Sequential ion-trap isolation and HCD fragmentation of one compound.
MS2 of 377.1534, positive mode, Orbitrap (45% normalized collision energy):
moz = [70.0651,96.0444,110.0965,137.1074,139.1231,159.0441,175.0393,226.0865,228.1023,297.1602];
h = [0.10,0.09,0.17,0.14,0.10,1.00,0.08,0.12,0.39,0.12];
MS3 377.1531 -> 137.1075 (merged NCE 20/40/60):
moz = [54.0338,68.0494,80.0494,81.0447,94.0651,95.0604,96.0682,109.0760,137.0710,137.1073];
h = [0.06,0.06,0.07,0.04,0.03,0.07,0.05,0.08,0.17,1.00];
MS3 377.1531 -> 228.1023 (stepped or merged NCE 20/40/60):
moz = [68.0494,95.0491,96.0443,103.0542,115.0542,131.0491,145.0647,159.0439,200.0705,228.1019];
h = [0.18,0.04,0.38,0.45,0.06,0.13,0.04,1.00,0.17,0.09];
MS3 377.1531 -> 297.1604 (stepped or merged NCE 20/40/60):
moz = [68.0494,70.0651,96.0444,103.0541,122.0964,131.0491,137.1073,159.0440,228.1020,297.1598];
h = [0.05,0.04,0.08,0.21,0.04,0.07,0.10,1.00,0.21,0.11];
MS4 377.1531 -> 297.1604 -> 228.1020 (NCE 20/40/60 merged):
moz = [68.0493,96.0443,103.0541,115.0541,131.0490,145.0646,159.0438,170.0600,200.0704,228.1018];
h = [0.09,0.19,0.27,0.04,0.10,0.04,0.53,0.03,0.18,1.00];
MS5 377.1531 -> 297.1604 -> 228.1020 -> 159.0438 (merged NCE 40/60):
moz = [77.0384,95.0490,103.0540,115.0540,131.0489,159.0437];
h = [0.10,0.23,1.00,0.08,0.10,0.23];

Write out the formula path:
C19H25N2O4S+ -(C11H12O4S)-> C8H13N2+
C19H25N2O4S+ -(C5H11NO2S)-> C14H14NO2+
C19H25N2O4S+ -(CH4O2S)-> C18H21N2O2+ -(C4H7N)-> C14H14NO2+ -(C4H7N)-> C10H7O2+
{"adduct": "[M+H]+", "formula": "C19H24N2O4S", "smiles": "CS(=O)(=O)Cc1c(C(=O)N2CCC(N3CCCC3)C2)oc2ccccc12"}
